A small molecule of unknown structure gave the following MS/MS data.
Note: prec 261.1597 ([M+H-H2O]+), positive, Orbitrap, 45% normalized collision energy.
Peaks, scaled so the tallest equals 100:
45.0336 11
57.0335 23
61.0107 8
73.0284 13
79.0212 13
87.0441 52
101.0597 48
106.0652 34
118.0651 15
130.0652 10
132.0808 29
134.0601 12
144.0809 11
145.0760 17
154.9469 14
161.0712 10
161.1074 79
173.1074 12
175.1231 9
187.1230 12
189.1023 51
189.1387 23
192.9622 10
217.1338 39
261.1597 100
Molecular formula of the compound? C15H22N2O3
Predicted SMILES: CCNCc1ccccc1NC(=O)C1OCCOC1C
